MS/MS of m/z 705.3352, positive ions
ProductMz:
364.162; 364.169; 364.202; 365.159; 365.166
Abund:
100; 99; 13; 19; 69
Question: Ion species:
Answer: [2M+Na]+
Question: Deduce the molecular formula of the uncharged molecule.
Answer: C19H23N3O3
Question: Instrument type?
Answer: Bruker timsTOF Pro 2
Question: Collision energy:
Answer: 20 eV
Question: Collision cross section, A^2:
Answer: 284.5
